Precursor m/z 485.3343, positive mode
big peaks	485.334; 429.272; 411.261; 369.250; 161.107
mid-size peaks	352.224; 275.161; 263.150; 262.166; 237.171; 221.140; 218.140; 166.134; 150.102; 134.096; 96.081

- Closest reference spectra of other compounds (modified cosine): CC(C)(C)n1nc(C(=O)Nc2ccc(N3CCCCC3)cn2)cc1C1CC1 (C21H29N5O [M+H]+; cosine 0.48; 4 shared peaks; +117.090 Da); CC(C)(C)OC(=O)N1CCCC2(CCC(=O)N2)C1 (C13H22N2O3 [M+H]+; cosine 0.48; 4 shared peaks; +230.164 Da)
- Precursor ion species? [M+H]+
- Neutral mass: 484.3274
- What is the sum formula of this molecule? C25H40N8O2
- Identify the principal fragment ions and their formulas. 429.272 C21H33N8O2+, 411.261 C21H31N8O+, 369.250 C19H29N8+, 352.224 C19H26N7+, 161.107 C10H13N2+
- What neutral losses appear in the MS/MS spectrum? C4H8 (butene) to 429.272
- Which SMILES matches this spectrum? C1CC(Nc2ncnc3cc(C(C)(C)C)nn23)C(=O)N1C1CCC(NC(C)(C)C)CC1NC(C)=O
- Instrument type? Orbitrap ID-X
- Energy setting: NCE 20/45/60 merged
